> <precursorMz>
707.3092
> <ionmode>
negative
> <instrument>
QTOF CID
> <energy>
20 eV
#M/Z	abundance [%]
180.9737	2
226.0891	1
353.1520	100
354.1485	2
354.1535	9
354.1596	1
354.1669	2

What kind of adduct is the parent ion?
[2M-H]-
neutral_monoisotopic_mass:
354.1580
Give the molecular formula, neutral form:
C20H22N2O4
Give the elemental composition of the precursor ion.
C40H43N4O8-
What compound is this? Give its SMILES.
C(=O)(O)CC1CN(C(=O)c2ccccc2N(C)c2ccccc2)CCO1
